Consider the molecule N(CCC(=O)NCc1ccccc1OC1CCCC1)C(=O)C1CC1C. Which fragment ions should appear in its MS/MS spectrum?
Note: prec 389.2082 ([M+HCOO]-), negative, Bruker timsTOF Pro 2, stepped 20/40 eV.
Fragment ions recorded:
m/e | Abundance
98.062 | 11
169.098 | 11
275.138 | 18
275.143 | 40
343.203 | 100
Collision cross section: 194.1
